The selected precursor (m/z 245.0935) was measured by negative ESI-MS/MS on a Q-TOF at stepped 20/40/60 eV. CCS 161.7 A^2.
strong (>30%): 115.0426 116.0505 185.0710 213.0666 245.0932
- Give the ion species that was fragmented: [M-H]-
- Neutral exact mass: 246.1004
- Best-fit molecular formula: C13H14N2O3
- Precursor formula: C13H13N2O3-
- Structure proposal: COC(=O)C(C)NC(=O)c1ccc2[nH]ccc2c1
